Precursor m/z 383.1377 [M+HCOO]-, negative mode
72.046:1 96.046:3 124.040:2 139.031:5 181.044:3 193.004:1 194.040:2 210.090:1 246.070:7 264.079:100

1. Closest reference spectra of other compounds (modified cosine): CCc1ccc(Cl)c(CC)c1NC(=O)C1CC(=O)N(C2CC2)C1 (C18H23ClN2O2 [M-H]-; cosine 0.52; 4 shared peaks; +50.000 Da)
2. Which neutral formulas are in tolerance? C17H23ClN2O3 (-0.7 ppm), C17H26Cl2F2 (+4.5 ppm), C10H19F5N4O3 (+5.2 ppm), C18H21ClF2N2 (+9.9 ppm); 51 CHNOPSFCl formulas within 10 ppm
3. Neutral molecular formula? C17H23ClN2O3
4. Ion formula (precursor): C18H24ClN2O5-
5. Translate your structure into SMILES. CNC(=O)CC1(O)CCCN(C(=O)c2cc(C)c(Cl)cc2C)C1
6. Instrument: Bruker timsTOF Pro 2
7. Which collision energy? 40 eV
8. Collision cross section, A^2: 186.4
